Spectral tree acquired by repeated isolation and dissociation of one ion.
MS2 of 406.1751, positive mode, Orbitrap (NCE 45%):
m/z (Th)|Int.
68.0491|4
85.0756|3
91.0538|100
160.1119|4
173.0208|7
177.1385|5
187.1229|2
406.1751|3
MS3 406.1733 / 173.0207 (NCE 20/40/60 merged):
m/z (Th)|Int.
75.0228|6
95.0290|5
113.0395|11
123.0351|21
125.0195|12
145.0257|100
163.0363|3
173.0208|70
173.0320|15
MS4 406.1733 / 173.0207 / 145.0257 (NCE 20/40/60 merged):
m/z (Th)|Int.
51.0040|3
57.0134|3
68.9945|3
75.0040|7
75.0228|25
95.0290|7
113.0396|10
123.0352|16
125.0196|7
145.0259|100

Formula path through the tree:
C21H23F3N3O2+, minus C13H19N3O gives C8H4F3O+, minus CO gives C7H4F3+
Question: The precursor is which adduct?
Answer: [M+H]+
Question: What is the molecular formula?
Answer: C21H22F3N3O2
Question: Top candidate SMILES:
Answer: O=C(CNC(=O)c1cccc(C(F)(F)F)c1)NC1CCN(Cc2ccccc2)C1
